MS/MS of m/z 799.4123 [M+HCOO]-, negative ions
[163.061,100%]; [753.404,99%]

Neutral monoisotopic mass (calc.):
754.4140
Predicted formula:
C39H62O14
Annotated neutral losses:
CH2O2 (formic acid from the adduct) to 753.404
What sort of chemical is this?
Lipids and lipid-like molecules / Steroids and steroid derivatives
Identify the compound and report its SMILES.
CC1CCC2(OC1)OC1CC3C4CC(=O)C5CC(OC6OC(CO)C(O)C(O)C6OC6OC(C)C(O)C(O)C6O)CCC5(C)C4CCC3(C)C1(O)C2C
Give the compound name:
25(R)-3
MS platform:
Orbitrap ID-X
Energy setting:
20% (normalized)
